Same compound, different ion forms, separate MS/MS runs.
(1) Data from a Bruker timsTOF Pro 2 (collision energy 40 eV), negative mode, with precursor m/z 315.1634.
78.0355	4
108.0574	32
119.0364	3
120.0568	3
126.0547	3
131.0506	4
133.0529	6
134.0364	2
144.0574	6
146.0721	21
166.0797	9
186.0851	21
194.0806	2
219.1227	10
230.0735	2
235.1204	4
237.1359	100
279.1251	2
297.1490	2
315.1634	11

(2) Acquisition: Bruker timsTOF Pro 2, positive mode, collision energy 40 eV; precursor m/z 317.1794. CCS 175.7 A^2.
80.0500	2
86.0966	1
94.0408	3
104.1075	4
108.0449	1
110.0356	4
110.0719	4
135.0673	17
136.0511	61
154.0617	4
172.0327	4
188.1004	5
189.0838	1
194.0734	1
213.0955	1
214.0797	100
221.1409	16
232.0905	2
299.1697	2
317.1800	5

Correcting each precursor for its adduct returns 316.1707 from 315.1634 as [M-H]-; 316.1721 from 317.1794 as [M+H]+.
FORMULA	C14H22F2N4O2
FRAGMENTS	from the [M+H]+ precursor, 214.0797 C9H10F2N3O+; 188.1004 C8H12F2N3+; 172.0327 C6H4F2N3O+; 154.0617 C6H8N3O2+; 104.1075 C5H14NO+
SMILES	CC1CC(C(F)F)n2ncc(C(=O)NC(CO)C(C)C)c2N1
